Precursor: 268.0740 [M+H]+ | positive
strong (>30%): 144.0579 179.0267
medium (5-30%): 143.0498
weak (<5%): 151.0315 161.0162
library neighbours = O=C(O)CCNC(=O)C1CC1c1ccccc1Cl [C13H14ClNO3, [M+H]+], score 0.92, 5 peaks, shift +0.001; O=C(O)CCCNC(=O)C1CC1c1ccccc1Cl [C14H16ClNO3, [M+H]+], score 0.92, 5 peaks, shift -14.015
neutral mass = 267.0662
formula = C13H14ClNO3
precursor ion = C13H15ClNO3+
fragments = 179.0267 C10H8ClO+, 151.0315 C9H8Cl+, 143.0498 C10H7O+
name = 2-{1-[2-(2-chlorophenyl)cyclopropyl]-N-methylformamido}acetic acid
smiles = CN(CC(=O)O)C(=O)C1CC1c1ccccc1Cl
instrument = Bruker timsTOF Pro 2
collision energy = 20 eV
ccs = 156.7
